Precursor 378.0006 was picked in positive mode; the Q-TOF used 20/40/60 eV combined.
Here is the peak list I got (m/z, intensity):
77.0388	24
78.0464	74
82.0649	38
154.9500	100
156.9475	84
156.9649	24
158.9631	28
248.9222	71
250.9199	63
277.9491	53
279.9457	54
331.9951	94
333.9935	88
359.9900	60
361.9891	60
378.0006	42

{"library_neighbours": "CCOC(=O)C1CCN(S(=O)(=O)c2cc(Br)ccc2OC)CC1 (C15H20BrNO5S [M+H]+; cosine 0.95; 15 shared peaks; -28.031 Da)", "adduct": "[M+H]+", "formula": "C13H16BrNO5S", "precursor_ion": "C13H17BrNO5S+", "fragments": "331.9951 C12H15BrNO3S+, 154.9500 C6H4Br+, 78.0464 C6H6+", "diagnostic_ions": "77.0388 = phenyl", "name": "1-(5-bromo-2-methoxybenzenesulfonyl)piperidine-4-carboxylic acid", "smiles": "COc1ccc(Br)cc1S(=O)(=O)N1CCC(C(=O)O)CC1"}
